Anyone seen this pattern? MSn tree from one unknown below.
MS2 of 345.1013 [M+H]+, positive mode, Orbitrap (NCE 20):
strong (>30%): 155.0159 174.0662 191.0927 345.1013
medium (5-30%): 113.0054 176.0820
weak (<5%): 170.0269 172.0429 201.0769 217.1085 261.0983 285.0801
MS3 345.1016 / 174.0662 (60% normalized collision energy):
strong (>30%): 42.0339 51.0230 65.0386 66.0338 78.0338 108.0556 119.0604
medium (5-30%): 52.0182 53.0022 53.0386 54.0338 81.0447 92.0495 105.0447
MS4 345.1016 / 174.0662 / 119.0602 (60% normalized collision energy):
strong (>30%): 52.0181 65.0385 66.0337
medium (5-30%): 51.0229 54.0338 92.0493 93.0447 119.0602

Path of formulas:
C16H17N4O3S+, minus C7H9NO2S gives C9H8N3O+, minus C2HNO gives C7H7N2+
Question: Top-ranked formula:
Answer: C16H16N4O3S
Question: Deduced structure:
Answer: Cc1cc2ncc(C(=O)NC(CC(=O)O)c3cccs3)c(C)n2n1
